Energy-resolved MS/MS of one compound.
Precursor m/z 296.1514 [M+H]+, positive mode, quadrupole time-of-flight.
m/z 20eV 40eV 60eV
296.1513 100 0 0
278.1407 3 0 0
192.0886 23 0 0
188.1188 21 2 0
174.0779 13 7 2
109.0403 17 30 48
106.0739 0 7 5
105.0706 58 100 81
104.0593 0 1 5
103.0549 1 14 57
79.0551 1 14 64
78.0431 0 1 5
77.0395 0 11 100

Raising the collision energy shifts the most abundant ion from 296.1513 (C16H18N5O+) to 77.0395 (C6H5+).
Fragments	192.0886 C8H10N5O+, 188.1188 C11H14N3+, 174.0779 C8H8N5+, 109.0403 C5H5N2O+, 105.0706 C8H9+, 103.0549 C8H7+, 79.0551 C6H7+, 77.0395 C6H5+
Formula	C16H17N5O
Smiles	Cc1cc(C(=O)Nc2ccnn2CCc2ccccc2)[nH]n1
Name	3-methyl-N-[1-(2-phenylethyl)-1H-pyrazol-5-yl]-1H-pyrazole-5-carboxamide
